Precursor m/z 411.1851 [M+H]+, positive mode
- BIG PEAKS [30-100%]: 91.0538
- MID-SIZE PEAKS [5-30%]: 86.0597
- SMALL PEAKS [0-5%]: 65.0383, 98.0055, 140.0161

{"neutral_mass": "410.1776", "formula": "C22H26N4O2S", "smiles": "Cc1nn(Cc2ccccc2)c(C)c1C1COCCN1C(=O)CCc1cncs1", "instrument": "Orbitrap ID-X", "collision_energy": "NCE 60"}
